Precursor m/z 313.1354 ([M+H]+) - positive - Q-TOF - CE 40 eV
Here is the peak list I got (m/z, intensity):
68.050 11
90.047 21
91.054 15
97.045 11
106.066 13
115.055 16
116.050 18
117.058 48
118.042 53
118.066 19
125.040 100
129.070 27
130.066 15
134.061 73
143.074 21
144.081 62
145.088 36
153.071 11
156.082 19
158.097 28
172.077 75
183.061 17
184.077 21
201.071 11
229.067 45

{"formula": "C18H17FN2O2", "name": "N-(2-cyano-2-methylethyl)-3-[(3-fluorophenoxy)methyl]benzamide", "smiles": "CC(C#N)CNC(=O)c1cccc(COc2cccc(F)c2)c1"}
